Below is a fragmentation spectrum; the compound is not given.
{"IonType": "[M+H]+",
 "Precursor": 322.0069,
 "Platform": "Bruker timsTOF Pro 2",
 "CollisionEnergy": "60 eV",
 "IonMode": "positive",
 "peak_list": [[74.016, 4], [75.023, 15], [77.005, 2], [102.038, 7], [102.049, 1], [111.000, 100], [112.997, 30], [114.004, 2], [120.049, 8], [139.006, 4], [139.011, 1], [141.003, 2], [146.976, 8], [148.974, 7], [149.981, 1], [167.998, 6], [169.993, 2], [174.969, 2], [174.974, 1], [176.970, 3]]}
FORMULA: C12H13Cl2NO3S
RDBE: 6
GROUPS: carboxylic acid, tertiary amine, benzene ring, aryl chloride
SMILES: O=C(O)C(c1ccc(Cl)c(Cl)c1)N1CCS(=O)CC1
